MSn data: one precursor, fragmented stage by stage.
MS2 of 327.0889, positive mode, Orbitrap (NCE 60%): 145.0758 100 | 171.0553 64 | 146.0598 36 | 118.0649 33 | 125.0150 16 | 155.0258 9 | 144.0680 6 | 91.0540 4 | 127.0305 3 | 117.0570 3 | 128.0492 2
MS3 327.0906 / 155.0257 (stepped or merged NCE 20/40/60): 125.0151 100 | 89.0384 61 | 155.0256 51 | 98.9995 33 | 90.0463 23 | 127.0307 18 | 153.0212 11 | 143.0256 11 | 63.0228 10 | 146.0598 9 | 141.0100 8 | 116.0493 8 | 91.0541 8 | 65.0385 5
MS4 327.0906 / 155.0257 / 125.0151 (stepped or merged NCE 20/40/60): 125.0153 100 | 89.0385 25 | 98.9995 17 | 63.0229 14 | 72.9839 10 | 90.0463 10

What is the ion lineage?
C18H16ClN2O2+, minus C10H8N2O gives C8H8ClO+, minus CH2O gives C7H6Cl+
Q: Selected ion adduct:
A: [M+H]+
Q: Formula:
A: C18H15ClN2O2
Q: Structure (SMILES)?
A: COc1ccc(Cl)cc1CC(=O)Nc1cncc2ccccc12
